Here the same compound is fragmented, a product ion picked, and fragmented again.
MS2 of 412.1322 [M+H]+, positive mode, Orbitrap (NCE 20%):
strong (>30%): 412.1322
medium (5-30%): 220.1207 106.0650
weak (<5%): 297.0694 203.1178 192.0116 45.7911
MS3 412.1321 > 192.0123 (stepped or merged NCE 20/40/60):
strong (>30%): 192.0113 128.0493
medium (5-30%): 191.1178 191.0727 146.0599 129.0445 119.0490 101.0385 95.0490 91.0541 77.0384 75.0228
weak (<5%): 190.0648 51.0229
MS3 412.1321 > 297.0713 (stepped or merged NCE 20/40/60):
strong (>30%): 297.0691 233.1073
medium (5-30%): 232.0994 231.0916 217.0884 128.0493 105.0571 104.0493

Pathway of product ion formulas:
C21H22N3O4S+ -(C12H16N2O2)-> C9H6NO2S+
1. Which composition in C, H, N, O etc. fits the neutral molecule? C21H21N3O4S
2. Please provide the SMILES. O=C(Cc1ccc(NS(=O)(=O)c2cccc3cccnc23)cc1)N1CCOCC1
